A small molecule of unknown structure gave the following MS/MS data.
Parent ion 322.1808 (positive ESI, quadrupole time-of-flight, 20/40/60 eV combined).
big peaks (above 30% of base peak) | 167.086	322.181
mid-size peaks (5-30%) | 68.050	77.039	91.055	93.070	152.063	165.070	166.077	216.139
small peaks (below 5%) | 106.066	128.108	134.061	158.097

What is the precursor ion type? [M+H]+. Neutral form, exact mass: 321.1729. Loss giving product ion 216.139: C7H6O. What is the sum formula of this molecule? C21H23NO2. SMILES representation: O=C(C(c1ccccc1)c1ccccc1)N1C2CCC1CC(O)C2. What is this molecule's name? 1-{3-hydroxy-8-azabicyclo[3.2.1]octan-8-yl}-2,2-diphenylethan-1-one.
